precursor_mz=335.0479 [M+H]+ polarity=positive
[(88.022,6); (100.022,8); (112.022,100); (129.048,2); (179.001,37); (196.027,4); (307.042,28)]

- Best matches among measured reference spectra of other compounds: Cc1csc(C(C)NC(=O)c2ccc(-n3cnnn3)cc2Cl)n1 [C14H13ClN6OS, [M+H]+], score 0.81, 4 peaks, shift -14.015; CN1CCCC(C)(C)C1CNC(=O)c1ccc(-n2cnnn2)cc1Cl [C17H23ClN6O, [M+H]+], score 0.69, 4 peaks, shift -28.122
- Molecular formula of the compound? C13H11ClN6OS
- Molecular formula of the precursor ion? C13H12ClN6OS+
- Exercise: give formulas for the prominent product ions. 112.022 C5H6NS+; 100.022 C4H6NS+
- Identify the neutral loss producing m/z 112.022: C8H6ClN5O
- Detected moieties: amide; benzene ring; thiazole; aryl chloride
- Proposed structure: Cc1ncc(CNC(=O)c2ccc(-n3cnnn3)cc2Cl)s1
- Instrument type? Orbitrap ID-X
- Which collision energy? NCE 20%
